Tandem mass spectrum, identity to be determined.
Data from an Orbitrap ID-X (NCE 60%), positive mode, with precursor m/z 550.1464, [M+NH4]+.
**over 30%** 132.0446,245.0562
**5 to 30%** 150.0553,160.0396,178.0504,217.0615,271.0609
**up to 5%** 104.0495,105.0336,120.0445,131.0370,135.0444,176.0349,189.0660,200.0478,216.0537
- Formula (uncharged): C27H20N2O10
- Which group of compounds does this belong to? Benzenoids > Benzene and substituted derivatives > Diphenylethers
- Library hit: Dethiosecoemestrin
- Resolved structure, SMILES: COc1ccc(C(=O)OC2C=COC=C3C=C4C(=O)N(C)C(=O)C(=O)N4C32)cc1Oc1cc(C=O)ccc1O
